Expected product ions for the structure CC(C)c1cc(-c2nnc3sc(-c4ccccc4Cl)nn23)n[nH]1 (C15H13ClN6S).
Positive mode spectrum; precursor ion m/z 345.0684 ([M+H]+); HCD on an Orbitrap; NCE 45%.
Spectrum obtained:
94.040 33
120.055 24
135.079 32
136.087 999
151.005 133
152.013 22
154.971 63
193.054 21
220.097 23
244.039 27
303.021 39 C12H8ClN6S+
310.099 43 C15H14N6S+
345.068 156 C15H14ClN6S+
